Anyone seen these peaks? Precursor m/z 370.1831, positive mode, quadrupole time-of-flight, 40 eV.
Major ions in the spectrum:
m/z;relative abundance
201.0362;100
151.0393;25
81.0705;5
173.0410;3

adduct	[M+H]+
neutral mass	369.1752
formula	C19H25F2NO4
fragments	201.0362 C9H7F2O3+; 151.0393 C8H7O3+; 81.0705 C6H9+
smiles	COc1cc(C(=O)N2CC(C)(C)OC3(CCCC3)C2)ccc1OC(F)F
